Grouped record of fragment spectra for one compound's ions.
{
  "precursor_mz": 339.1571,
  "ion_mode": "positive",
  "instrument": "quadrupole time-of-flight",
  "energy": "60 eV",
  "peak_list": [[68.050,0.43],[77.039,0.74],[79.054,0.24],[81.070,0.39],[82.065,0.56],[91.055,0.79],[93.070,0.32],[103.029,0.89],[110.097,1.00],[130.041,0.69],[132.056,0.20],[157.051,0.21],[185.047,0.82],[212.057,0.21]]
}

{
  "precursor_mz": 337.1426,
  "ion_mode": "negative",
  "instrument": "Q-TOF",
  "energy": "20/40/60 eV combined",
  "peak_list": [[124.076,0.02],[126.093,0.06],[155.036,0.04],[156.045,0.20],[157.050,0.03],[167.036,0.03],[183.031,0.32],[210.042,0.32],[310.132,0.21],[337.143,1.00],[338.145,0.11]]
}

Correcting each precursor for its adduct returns 338.1498 from 339.1571 as [M+H]+, 338.1499 from 337.1426 as [M-H]-.
FORMULA: C17H18N6O2
FRAGMENTS: from the [M-H]- precursor, 310.132 C16H16N5O2-, 210.042 C10H4N5O-, 183.031 C9H3N4O-, 155.036 C8H3N4-, 126.093 C7H12NO-
SMILES: C(=O)(Nc1cnn(-c2ncccc2C#N)c1)N1CCC2CCC(O)C21
